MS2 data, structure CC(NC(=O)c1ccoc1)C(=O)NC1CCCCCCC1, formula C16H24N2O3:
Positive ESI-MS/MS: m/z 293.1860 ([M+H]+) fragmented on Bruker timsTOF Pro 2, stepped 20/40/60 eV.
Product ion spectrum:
strong (>30%): 95.0134 [C5H3O2+] 138.0555 [C7H8NO2+]
medium (5-30%): 111.1175 [C8H15+] 128.1439 [C8H18N+] 166.0505 [C8H8NO3+]
CCS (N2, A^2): 174.9
